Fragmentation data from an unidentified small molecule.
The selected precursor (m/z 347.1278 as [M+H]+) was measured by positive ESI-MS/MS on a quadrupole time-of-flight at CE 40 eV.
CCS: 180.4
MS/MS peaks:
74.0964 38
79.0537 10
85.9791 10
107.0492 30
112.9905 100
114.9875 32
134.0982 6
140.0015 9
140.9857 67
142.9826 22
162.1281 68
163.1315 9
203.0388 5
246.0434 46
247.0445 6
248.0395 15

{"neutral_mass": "346.1197", "formula": "C17H19ClN4O2", "rdbe": "10", "smiles": "O=C(C(NC(=O)c1ncncc1Cl)c1ccccc1)N(CC)CC"}
